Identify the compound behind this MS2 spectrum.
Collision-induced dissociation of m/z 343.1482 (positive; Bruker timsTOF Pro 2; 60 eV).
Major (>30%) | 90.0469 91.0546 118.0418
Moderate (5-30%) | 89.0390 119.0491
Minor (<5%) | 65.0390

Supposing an [M+H]+ ion, M works out to 343.1482 - 1.0073 = 342.1409 Da.
10 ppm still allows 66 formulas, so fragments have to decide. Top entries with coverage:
C12H22N8S2 +0.1 ppm, 100%
C17H16F2N6 +1.4 ppm, 100%
C19H22N2O2S +2.1 ppm, 100%
C11H18N8O5 +2.7 ppm, 100%
C19H22N2O2S and C12H22N8S2 explain the fragments about equally well. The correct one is C19H22N2O2S (+2.1 ppm, RDBE 10).
Taking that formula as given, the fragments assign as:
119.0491 C8H7O+, loss of C11H16N2OS
118.0418 C8H6O+, loss of C11H17N2OS
91.0546 C7H7+, loss of C12H16N2O2S; benzyl/tropylium
90.0469 C7H6+, loss of C12H17N2O2S
89.0390 C7H5+, loss of C12H18N2O2S
Formula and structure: C19H22N2O2S; Cc1ccc(OCc2cccc(C(=O)N3CCCSCC3)c2)cn1
